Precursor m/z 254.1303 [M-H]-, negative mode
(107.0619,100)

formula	C15H17N3O
groups	urea; benzene ring; pyridine
name	3-[(2-methylphenyl)methyl]-1-(3-methylpyridin-4-yl)urea
smiles	Cc1ccccc1CNC(=O)Nc1ccncc1C
instrument	Bruker timsTOF Pro 2
collision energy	20/40/60 eV combined
ccs	166.1
